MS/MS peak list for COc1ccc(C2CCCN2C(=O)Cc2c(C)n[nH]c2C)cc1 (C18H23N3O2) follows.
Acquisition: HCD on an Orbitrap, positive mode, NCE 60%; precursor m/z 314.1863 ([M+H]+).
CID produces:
x: [68.0491, 70.0648, 91.0538, 109.0756, 121.0643, 137.0705, 146.0723, 161.0957]
y: [98, 153, 165, 999, 87, 85, 111, 109]
annotation: ["C4H6N+", "C4H8N+", "C7H7+", "C6H9N2+", "C8H9O+", "C7H9N2O+", null, "C11H13O+"]
